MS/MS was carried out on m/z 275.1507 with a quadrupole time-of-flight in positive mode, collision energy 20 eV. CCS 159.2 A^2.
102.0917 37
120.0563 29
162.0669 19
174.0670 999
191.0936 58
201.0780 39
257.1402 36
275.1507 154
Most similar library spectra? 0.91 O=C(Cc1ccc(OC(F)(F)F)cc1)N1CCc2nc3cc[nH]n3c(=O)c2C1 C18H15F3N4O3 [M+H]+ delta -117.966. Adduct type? [M+H]+. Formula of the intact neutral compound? C14H18N4O2. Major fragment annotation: 201.0780 C10H9N4O+; 191.0936 C9H11N4O+; 174.0670 C9H8N3O+. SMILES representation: CC(C)(C)C(=O)NCCc1nc(-c2ccccn2)no1. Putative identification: 2,2-dimethyl-N-{2-[3-(pyridin-2-yl)-1,2,4-oxadiazol-5-yl]ethyl}propanamide.
